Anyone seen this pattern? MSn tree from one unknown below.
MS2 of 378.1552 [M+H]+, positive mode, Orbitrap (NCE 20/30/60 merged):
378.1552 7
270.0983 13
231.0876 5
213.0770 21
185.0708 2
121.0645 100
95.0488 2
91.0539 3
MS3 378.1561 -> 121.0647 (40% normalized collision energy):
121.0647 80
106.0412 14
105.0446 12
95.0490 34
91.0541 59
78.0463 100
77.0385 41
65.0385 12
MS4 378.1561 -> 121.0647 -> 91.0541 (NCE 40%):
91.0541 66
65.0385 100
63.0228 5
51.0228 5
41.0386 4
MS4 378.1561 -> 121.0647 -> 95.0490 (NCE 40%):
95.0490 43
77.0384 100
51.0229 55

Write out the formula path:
C20H20N5O3+ -(C12H11N5O2)-> C8H9O+ -(CH2O)-> C7H7+
C20H20N5O3+ -(C12H11N5O2)-> C8H9O+ -(C2H2)-> C6H7O+
Formula	C20H19N5O3
Smiles	O(C)c1ccc(Cn2c(=O)n(C)c(=O)c3c(Nc4ccccc4)[nH]nc32)cc1
